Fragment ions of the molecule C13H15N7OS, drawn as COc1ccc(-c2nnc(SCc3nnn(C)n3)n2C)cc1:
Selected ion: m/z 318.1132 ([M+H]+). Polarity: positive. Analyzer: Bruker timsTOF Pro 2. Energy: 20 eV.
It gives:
318.1137 100
290.1075 32
261.0807 12
260.0735 9
259.0655 5
250.0892 14
247.0778 33
247.0651 6
232.0546 4
222.0700 67
221.0621 12
218.1170 13
214.0986 5
186.0672 24
158.0607 16
133.0526 5
